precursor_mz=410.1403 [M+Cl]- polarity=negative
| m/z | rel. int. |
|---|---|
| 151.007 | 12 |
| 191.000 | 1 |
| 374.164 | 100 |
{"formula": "C20H26ClN3O2", "fragments": "374.164 C20H25ClN3O2-; 151.007 C7H4ClN2-", "neutral_losses": "ClH (hydrogen chloride) to 374.164", "smiles": "N#Cc1ccc(NC(=O)CCN2CCC(OC3CCCC3)CC2)cc1Cl", "instrument": "Bruker timsTOF Pro 2", "collision_energy": "40 eV", "ccs": "284.5"}
